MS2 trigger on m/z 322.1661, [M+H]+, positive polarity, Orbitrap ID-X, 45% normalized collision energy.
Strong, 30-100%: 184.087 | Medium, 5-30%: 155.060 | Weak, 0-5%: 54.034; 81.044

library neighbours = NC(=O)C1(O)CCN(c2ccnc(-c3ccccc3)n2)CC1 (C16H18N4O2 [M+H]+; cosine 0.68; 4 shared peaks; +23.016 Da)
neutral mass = 321.1590
formula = C18H19N5O
fragments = 184.087 C11H10N3+, 155.060 C10H7N2+, 81.044 C4H5N2+, 54.034 C3H4N+
smiles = n1(C)nccc1C1(OC)CN(c2ccnc(-c3ccccc3)n2)C1
